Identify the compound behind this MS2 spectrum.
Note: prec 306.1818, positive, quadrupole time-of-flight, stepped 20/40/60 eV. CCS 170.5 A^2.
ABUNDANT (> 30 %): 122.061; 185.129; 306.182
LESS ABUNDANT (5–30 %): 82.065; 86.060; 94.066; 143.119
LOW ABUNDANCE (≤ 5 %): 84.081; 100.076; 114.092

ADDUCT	[M+H]+
FORMULA	C16H23N3O3
SMILES	CC(=O)N1CCOC2CCN(Cc3nc(C)ccc3O)CC21
